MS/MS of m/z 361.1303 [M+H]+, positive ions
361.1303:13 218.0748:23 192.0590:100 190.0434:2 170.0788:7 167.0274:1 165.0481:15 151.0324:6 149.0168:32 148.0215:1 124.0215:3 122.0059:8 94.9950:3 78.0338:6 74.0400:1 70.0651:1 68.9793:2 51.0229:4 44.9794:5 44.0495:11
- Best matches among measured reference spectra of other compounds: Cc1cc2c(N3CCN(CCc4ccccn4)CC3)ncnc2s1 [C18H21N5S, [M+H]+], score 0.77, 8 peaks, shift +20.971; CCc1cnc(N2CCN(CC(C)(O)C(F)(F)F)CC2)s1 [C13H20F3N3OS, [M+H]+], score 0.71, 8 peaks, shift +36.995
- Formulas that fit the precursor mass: C15H19F3N4OS (-0.4 ppm), C16H25Cl2F3O (-1.2 ppm), C14H23F3O5S (+3.3 ppm), C20H24O2S2 (+3.5 ppm), C18H13FN8 (-4.7 ppm); 51 CHNOPSFCl formulas within 5 ppm
- Which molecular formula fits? C15H19F3N4OS
- Ion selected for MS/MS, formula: C15H20F3N4OS+
- What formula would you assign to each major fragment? 218.0748 C11H12N3S+, 192.0590 C9H10N3S+, 170.0788 C6H11F3NO+, 149.0168 C7H5N2S+, 44.0495 C2H6N+
- Functional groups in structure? alcohol; tertiary amine; piperazine; thiophene; pyrimidine; trifluoromethyl
- Elucidated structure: c12ncnc(N3CCN(CC(C)(O)C(F)(F)F)CC3)c1cc(C)s2
- Instrument: Orbitrap ID-X, MSn scans merged into one pseudo-MS2
- Which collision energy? NCE 20/40/45/60 merged
